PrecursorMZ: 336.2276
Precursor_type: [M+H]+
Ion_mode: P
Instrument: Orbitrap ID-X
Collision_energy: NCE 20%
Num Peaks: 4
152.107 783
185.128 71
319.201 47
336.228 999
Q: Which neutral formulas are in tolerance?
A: C16H31F2N3S (-1.0 ppm), C18H29N3O3 (-1.7 ppm), C11H26FN9O2 (+2.9 ppm), C18H32ClF2N (+3.5 ppm), C11H29N9OS (-3.7 ppm); 7 CHNOPSFCl formulas within 5 ppm
Q: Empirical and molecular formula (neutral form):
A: C18H29N3O3
Q: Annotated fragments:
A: 319.201 C18H27N2O3+, 185.128 C9H17N2O2+, 152.107 C9H14NO+
Q: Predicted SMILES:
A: O=C(CC1CC2CCC(C1)N2)N1CCN(C(=O)C2CCCO2)CC1
